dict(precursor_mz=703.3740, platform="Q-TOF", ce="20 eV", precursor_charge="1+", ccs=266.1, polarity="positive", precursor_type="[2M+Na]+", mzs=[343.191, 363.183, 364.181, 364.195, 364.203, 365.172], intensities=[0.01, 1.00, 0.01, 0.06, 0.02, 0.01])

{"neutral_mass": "340.1933", "formula": "C16H28N4O2S"}
